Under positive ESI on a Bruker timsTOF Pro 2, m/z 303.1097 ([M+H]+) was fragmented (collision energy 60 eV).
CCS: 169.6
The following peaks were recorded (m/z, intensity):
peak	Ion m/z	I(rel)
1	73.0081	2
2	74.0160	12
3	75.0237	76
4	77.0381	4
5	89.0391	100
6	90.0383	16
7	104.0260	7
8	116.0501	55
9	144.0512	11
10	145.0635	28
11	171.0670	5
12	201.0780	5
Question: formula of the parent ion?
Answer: C14H15N4O4+
Question: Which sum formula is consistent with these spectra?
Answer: C14H14N4O4
Question: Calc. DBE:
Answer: 10
Question: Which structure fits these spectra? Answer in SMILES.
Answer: O=C(O)C1CN(C(=O)c2cccc(-n3ccnn3)c2)CCO1
